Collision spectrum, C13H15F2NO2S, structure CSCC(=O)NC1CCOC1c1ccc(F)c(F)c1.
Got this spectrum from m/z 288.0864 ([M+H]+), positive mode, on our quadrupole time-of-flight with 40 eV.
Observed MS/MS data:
strong (>30%): 127.0360 [C7H5F2+] 153.0511 [C9H7F2+] 165.0511 [C10H7F2+] 170.0786 [C9H10F2N+] 182.0781 [C10H10F2N+]
medium (5-30%): 133.0451 [C9H6F+] 135.0603 [C9H8F+] 139.0353 [C8H5F2+] 140.0306 [C7H4F2N+] 141.0153 [C7H3F2O+] 145.0464 [C7H7F2O+] 154.0466 [C8H6F2N+] 164.0435 [C10H6F2+] 167.0549 180.0618 [C10H8F2N+] 200.0896
Ion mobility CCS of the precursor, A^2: 162.0
